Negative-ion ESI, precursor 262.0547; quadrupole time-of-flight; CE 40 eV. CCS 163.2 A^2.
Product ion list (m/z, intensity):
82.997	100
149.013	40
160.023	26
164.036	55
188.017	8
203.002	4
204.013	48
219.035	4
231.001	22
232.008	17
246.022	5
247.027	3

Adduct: [M-H]-
Formula: C13H13NO3S
Smiles: COc1cc(NC(=O)c2ccsc2)cc(OC)c1
Name: N-(3,5-dimethoxyphenyl)thiophene-3-carboxamide
